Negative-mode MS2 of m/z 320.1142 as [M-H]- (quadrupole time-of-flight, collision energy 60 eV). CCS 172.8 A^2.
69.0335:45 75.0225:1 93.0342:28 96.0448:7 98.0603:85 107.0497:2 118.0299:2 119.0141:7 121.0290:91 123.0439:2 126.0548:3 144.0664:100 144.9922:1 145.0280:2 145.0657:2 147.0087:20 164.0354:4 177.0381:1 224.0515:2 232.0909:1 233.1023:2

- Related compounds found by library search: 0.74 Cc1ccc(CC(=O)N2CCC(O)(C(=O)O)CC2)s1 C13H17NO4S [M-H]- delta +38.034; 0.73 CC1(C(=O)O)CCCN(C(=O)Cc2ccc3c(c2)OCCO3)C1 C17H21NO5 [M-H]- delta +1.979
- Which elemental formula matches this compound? C16H19NO6
- Annotation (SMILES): O=C(Cc1ccc2c(c1)OCCO2)N1CCC(O)(C(=O)O)CC1
